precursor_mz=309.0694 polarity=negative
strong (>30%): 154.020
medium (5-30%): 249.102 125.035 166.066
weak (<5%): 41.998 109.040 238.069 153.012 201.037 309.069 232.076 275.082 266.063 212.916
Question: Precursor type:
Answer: [M-H]-
Question: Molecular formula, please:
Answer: C17H14N2O2S
Question: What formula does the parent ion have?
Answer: C17H13N2O2S-
Question: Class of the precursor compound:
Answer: Benzenoids > Naphthalenes
Question: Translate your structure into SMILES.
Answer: Cc1cc(=O)nc(SCC(=O)c2cccc3ccccc23)[nH]1
Question: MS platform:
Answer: Orbitrap ID-X
Question: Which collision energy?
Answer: 30% (normalized)
